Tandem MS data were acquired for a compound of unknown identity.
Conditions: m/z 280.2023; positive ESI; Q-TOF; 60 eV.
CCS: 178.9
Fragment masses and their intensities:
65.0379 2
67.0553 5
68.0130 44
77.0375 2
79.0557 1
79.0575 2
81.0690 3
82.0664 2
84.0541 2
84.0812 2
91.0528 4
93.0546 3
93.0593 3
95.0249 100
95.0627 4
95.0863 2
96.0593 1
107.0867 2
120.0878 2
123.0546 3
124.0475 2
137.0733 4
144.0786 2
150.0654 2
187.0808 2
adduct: [M+H]+
formula: C15H25N3O2
smiles: CCCn1cc(C(=O)NCC2(O)CCCC2(C)C)cn1
name: N-[(1-hydroxy-2,2-dimethylcyclopentyl)methyl]-1-propyl-1H-pyrazole-4-carboxamide
